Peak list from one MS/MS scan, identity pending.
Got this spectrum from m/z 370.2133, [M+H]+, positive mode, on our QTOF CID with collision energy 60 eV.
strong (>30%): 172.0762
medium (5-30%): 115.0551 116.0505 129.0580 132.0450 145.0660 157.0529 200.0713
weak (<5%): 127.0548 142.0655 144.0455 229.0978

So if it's [M+H]+, the molecule itself is 370.2133 - 1.0073 = 369.2060 Da.
There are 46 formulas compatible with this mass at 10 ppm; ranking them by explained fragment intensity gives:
C21H27N3O3 +2.1 ppm, 100%
C14H27N9OS +0.3 ppm, 89%
C15H28N7O2P +4.9 ppm, 89%
C26H27NO -8.8 ppm, 89%
Under C21H27N3O3, m/z 200.0713 reads as C12H10NO2+; under C26H27NO it has no valid formula.
Given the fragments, C21H27N3O3 is the most plausible formula (+2.1 ppm; RDBE 10).
What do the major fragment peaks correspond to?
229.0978 C13H13N2O2+, loss of C8H15NO
200.0713 C12H10NO2+, loss of C9H18N2O
172.0762 C11H10NO+, loss of C10H18N2O2
157.0529 C10H7NO+, loss of C11H21N2O2
142.0655 C10H8N+, loss of C11H20N2O3
129.0580 C9H7N+, loss of C12H21N2O3
127.0548 C10H7+, loss of C11H21N3O3
Fragment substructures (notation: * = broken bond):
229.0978 *CNC(=O)c1cc2cc(OC)ccc2nc1C
200.0713 *C(=O)c1cc2cc(OC)ccc2nc1C
172.0762 *c1cc2cc(OC)ccc2nc1C
142.0655 *c1ccc2nc(C)c(*)cc2c1
The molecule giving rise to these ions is COc1ccc2nc(C)c(C(=O)NCCC(=O)N3CCCCCC3)cc2c1 (C21H27N3O3).
